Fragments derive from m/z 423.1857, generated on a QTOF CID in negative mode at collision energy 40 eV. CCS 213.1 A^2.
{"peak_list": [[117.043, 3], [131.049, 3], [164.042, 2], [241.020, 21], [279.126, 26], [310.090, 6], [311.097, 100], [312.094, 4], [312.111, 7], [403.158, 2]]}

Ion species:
[M-H]-
State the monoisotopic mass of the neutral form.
424.1933
Precursor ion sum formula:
C23H27N4O2S-
Main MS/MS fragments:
311.097 C16H15N4OS-, 279.126 C16H15N4O-, 241.020 C11H5N4OS-
What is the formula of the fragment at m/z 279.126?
C16H15N4O-
How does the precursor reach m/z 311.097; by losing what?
C7H12O
Provide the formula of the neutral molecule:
C23H28N4O2S
How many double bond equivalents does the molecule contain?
12
Notes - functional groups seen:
thioether; benzene ring; pyrazole; pyrimidine
Enter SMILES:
CC(Sc1nc2nn(-c3ccccc3)c(=O)c-2c2n1CCCCC2)C1CCOCC1
